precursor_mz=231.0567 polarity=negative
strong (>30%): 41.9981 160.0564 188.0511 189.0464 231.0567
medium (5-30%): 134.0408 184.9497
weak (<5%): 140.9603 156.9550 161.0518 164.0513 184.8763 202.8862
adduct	[M-H]-
formula	C12H9FN2O2
precursor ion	C12H8FN2O2-
diagnostic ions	41.9981 = cyanate
smiles	O=C1CC(c2c[nH]c3ccc(F)cc23)C(=O)N1
instrument	Orbitrap ID-X
collision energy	30% (normalized)
